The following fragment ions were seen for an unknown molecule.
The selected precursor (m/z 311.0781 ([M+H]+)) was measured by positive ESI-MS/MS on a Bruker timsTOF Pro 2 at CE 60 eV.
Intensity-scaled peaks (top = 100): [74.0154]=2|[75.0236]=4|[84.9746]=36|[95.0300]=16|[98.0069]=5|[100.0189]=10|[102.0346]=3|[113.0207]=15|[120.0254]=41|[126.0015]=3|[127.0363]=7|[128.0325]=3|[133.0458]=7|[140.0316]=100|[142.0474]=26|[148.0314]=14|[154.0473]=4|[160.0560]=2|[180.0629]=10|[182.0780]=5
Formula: C13H12F2N4OS
Smiles: O=C(NC1CCN(c2c(F)cccc2F)C1)c1csnn1
Name: N-[1-(2,6-difluorophenyl)pyrrolidin-3-yl]-1,2,3-thiadiazole-4-carboxamide
